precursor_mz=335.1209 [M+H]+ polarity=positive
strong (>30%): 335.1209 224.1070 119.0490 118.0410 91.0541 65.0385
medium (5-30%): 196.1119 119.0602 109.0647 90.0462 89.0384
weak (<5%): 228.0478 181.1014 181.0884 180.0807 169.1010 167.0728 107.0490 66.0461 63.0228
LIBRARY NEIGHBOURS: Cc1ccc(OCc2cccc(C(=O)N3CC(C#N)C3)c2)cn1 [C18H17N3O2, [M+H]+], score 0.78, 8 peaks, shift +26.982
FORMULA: C20H18N2OS
NAME: N-(4-methylphenyl)-4-[(2-pyridinylthio)methyl]benzamide
SMILES: Cc1ccc(NC(=O)c2ccc(CSc3ccccn3)cc2)cc1
INSTRUMENT: Orbitrap ID-X, MSn scans merged into one pseudo-MS2
COLLISION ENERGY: merged NCE 20/30/40/60
